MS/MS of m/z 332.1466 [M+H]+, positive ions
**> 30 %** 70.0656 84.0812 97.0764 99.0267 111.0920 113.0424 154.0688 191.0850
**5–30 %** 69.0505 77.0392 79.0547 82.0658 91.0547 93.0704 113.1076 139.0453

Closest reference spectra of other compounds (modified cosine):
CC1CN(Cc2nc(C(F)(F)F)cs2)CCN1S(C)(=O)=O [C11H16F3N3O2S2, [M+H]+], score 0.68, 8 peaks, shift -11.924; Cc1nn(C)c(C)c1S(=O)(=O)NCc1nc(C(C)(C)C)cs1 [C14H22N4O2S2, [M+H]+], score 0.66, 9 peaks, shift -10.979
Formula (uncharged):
C14H25N3O2S2
Detected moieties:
tertiary amine, sulfonamide, piperazine, thiazole
Q: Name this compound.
(2S)-4-[(4-tert-butyl-1,3-thiazol-2-yl)methyl]-1-methanesulfonyl-2-methylpiperazine
Any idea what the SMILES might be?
CC1CN(Cc2nc(C(C)(C)C)cs2)CCN1S(C)(=O)=O
Which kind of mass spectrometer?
Bruker timsTOF Pro 2
Energy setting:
60 eV
CCS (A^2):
172.2
